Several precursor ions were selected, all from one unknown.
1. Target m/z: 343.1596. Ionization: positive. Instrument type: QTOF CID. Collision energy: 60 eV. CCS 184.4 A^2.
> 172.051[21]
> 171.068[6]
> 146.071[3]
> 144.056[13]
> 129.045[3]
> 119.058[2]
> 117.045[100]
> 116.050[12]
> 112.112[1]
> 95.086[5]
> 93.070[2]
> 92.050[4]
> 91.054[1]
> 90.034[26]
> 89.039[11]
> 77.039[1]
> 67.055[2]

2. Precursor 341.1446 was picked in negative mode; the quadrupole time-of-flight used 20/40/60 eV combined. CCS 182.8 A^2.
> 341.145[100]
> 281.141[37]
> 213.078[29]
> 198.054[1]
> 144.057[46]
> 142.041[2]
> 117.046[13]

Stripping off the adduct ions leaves 342.1523 from 343.1596 as [M+H]+, 342.1519 from 341.1446 as [M-H]-.
Molecular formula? C18H22N4OS
Identify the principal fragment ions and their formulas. from the [M+H]+ precursor, 172.051 C9H6N3O+; 171.068 C9H7N4+; 146.071 C8H8N3+; 144.056 C8H6N3+; 95.086 C7H11+
Compound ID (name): 3-{1-thia-4-azaspiro[5.5]undecane-4-carbonyl}cinnolin-4-amine
Report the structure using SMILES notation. Nc1c(C(=O)N2CCSC3(CCCCC3)C2)nnc2ccccc12
